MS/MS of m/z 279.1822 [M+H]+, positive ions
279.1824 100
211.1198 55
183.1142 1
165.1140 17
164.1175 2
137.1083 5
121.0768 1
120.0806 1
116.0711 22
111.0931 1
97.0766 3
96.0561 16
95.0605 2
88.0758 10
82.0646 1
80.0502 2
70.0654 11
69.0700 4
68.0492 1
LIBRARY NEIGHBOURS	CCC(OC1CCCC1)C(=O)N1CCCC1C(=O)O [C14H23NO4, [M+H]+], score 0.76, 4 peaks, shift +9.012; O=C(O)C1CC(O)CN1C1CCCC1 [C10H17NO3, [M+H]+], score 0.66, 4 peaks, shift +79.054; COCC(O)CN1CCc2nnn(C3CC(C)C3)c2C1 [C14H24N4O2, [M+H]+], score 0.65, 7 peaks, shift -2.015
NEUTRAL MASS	278.1743
FORMULA	C14H22N4O2
SMILES	CCC(C(=O)O)N1CCc2nnn(C3CC(C)C3)c2C1
INSTRUMENT	Bruker timsTOF Pro 2
COLLISION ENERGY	20/40/60 eV combined
CCS	167.1
